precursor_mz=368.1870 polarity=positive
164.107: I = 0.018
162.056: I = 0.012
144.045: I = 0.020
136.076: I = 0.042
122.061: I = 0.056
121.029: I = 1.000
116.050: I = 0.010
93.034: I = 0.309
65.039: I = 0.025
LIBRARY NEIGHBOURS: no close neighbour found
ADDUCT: [M+H]+
NEUTRAL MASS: 367.1784
FORMULA: C22H25NO4
FRAGMENTS: 136.076 C8H10NO+, 122.061 C7H8NO+, 121.029 C7H5O2+, 93.034 C6H5O+
SMILES: c1ccc2c(c1O)N(C(=O)c1ccc(OC3CCOCC3)cc1)CCC2C
INSTRUMENT: Bruker timsTOF Pro 2
COLLISION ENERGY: 60 eV
CCS: 194.3
